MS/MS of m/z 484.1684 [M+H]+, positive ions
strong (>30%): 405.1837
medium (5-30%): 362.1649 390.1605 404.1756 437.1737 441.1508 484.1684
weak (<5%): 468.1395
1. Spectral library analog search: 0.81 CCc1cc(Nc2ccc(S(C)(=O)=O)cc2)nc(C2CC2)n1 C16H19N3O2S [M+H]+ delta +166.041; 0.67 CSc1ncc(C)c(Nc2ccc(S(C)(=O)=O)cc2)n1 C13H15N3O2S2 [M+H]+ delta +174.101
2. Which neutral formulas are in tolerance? C28H25N3O3S (-1.1 ppm), C18H33Cl2F2NO7 (+1.9 ppm), C13H26F5N9OS2 (-2.2 ppm); 157 CHNOPSFCl formulas within 5 ppm
3. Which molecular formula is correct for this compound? C28H25N3O3S
4. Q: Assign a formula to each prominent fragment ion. 405.1837 C27H23N3O+, 404.1756 C27H22N3O+, 390.1605 C26H20N3O+, 362.1649 C25H20N3+
5. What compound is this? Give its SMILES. COc1ccc2cc(-c3c(-c4ccncc4)nc(-c4ccc(S(C)(=O)=O)cc4C)n3C)ccc2c1
6. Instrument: Orbitrap ID-X
7. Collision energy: NCE 60%
